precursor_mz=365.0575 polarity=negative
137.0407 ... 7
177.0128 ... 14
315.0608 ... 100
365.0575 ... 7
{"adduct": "[M-H]-", "candidate_formulas": "C17H13F3N2O2S (-0.6 ppm), C18H17F2O2PS (-2.0 ppm), C17H11ClN6O2 (+4.3 ppm); 162 CHNOPSFCl formulas within 10 ppm", "formula": "C17H13F3N2O2S", "fragments": "315.0608 C16H12FN2O2S-, 177.0128 C8H5N2OS-, 137.0407 C8H6FO-", "groups": "amide, benzene ring, thiazole, aryl fluoride", "smiles": "CC(NC(=O)c1ccc2ncsc2c1)c1ccc(F)cc1OC(F)F", "name": "N-[(1S)-1-[2-(difluoromethoxy)-4-fluorophenyl]ethyl]-1,3-benzothiazole-6-carboxamide", "instrument": "Bruker timsTOF Pro 2", "collision_energy": "20 eV", "ccs": "189.8"}
